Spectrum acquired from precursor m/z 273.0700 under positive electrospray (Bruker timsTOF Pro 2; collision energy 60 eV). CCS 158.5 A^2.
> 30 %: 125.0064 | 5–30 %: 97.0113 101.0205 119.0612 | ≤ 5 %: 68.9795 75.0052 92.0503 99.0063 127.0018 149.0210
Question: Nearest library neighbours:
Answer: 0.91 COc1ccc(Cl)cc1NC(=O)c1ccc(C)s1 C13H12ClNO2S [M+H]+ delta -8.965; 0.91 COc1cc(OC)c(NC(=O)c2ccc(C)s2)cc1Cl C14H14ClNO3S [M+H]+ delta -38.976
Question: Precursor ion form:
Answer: [M+H]+
Question: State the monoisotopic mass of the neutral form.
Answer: 272.0619
Question: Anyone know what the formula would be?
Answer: C14H12N2O2S
Question: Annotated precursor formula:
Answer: C14H13N2O2S+
Question: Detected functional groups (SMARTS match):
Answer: amide, lactam, benzene ring, thiophene
Question: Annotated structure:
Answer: Cc1ccc(C(=O)N2CC(=O)Nc3ccccc32)s1
